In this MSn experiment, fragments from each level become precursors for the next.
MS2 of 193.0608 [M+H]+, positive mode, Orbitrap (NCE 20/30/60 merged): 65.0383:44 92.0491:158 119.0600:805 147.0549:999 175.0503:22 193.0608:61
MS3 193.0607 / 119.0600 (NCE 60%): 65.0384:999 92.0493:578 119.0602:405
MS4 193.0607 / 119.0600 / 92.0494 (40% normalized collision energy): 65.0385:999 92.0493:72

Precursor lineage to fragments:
C9H9N2O3+, minus C2H2O3 gives C7H7N2+, minus CHN gives C6H6N+
Question: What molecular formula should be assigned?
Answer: C9H8N2O3
Question: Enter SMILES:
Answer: O=C(O)Cn1c(=O)[nH]c2ccccc21
